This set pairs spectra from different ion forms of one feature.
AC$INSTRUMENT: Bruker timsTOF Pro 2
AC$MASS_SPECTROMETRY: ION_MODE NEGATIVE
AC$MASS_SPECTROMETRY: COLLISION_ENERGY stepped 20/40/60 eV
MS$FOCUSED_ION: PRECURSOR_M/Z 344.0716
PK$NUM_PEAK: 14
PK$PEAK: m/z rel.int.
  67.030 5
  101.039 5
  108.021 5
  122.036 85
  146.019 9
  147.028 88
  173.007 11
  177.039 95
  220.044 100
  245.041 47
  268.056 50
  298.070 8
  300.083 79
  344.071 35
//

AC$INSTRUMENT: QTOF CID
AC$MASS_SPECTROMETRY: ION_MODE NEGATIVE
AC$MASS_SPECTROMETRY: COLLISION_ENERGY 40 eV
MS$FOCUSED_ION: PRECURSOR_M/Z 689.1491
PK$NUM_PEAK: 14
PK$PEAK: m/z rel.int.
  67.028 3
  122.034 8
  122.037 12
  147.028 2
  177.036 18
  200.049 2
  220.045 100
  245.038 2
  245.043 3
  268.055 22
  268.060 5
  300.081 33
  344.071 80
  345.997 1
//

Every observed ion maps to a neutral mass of 345.0789 from 344.0716 as [M-H]-; 345.0782 from 689.1491 as [2M-H]-.
FORMULA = C16H15N3O4S
FRAGMENTS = from the [M-H]- precursor, 300.083 C15H14N3O2S-, 220.044 C11H10NO2S-, 177.039 C10H9OS-, 147.028 C9H7S-, 122.036 C5H4N3O-
SMILES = c1(COC)c(C(=O)Nc2ccn(CC(=O)O)n2)sc2ccccc12
